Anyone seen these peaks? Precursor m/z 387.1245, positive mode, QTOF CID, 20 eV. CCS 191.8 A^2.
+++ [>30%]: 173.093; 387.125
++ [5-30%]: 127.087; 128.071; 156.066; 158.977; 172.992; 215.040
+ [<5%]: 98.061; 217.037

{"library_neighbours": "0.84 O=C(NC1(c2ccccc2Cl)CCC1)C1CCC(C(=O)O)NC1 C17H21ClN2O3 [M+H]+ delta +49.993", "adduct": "[M+H]+", "formula": "C18H24Cl2N2O3", "fragments": "215.040 C11H13Cl2+; 173.093 C7H13N2O3+; 156.066 C7H10NO3+; 128.071 C6H10NO2+; 127.087 C6H11N2O+", "smiles": "CCC(CC)(NC(=O)C1CCC(C(=O)O)NC1)c1ccc(Cl)c(Cl)c1"}
